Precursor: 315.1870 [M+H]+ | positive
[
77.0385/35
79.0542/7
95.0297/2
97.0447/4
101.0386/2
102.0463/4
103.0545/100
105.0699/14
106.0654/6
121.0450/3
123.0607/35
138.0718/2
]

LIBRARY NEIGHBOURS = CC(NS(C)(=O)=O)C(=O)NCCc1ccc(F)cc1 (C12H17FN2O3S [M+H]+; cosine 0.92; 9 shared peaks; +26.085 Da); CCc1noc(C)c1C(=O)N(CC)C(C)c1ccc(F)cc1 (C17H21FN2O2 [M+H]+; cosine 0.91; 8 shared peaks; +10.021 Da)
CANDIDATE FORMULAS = C19H23FN2O (+0.9 ppm), C10H26N4O7 (-1.4 ppm), C13H28ClFN2O3 (+7.9 ppm), C15H29ClF2O2 (-8.6 ppm), C9H27ClN8S (+9.3 ppm); 23 CHNOPSFCl formulas within 10 ppm
FORMULA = C19H23FN2O
DIAGNOSTIC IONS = 77.0385 = phenyl
SMILES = CCN(C(=O)CC(N)c1ccccc1)C(C)c1ccc(F)cc1
INSTRUMENT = Bruker timsTOF Pro 2
COLLISION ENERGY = 60 eV
CCS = 176.9
